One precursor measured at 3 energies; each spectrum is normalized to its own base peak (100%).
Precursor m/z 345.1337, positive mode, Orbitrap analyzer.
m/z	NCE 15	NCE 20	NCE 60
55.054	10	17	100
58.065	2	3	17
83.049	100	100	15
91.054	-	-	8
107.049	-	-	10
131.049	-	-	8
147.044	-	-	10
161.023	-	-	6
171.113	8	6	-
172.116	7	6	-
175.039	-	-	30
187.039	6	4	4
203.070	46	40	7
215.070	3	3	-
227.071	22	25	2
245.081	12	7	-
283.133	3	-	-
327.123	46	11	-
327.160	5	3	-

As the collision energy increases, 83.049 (C5H7O+) gives way to 55.054 (C4H7+) as the dominant ion.
What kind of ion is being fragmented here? [M+H]+. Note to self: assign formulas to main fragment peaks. 327.123 C19H19O5+, 245.081 C14H13O4+, 227.071 C14H11O3+, 203.070 C12H11O3+, 175.039 C10H7O3+, 107.049 C7H7O+, 83.049 C5H7O+, 55.054 C4H7+. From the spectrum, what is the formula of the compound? C19H20O6. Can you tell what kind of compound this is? Phenylpropanoids and polyketides > Coumarins and derivatives > Pyranocoumarins. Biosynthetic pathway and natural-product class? Shikimates and Phenylpropanoids > Coumarins > Pyranocoumarins. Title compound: Qianhucoumarin A. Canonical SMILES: CC=C(C)C(=O)OC1c2c(ccc3ccc(=O)oc23)OC(C)(C)C1O. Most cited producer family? Apiaceae.
